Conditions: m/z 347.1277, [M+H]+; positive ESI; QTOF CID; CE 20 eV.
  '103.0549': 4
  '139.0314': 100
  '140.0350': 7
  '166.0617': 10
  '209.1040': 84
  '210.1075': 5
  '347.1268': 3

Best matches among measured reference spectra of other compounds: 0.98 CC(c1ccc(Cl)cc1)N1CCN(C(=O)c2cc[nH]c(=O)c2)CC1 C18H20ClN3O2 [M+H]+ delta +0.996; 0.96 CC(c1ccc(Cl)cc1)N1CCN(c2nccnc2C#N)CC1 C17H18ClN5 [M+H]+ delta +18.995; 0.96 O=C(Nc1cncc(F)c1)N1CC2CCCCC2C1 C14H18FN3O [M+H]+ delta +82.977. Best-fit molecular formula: C17H19ClN4O2. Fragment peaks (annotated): 209.1040 C9H13N4O2+; 166.0617 C7H8N3O2+; 139.0314 C8H8Cl+. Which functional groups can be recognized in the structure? amide; tertiary amine; benzene ring; piperazine; aryl chloride. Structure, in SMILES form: CC(c1ccc(Cl)cc1)N1CCN(C(=O)c2ccc(=O)[nH]n2)CC1.
